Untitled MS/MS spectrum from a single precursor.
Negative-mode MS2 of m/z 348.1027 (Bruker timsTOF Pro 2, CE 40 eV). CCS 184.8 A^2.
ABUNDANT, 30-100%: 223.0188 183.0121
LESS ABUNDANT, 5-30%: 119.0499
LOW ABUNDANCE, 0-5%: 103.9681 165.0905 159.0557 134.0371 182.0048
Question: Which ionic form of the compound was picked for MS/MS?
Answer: [M-H]-
Question: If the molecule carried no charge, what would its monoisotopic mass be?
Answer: 349.1096
Question: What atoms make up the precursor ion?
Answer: C16H18N3O4S-
Question: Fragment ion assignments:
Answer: 183.0121 C8H7O3S-; 119.0499 C8H7O-
Question: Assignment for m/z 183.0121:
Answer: C8H7O3S-
Question: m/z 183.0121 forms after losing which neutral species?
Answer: C8H11N3O
Question: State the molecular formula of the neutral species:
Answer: C16H19N3O4S
Question: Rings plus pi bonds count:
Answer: 9
Question: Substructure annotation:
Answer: aniline nitrogen, sulfonamide, benzene ring
Question: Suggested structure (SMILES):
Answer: C(c1nnc(NS(=O)(=O)c2ccc3c(c2)CCO3)o1)C1CCCC1
Question: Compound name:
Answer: N-[5-(cyclopentylmethyl)-1,3,4-oxadiazol-2-yl]-2,3-dihydro-1-benzofuran-5-sulfonamide
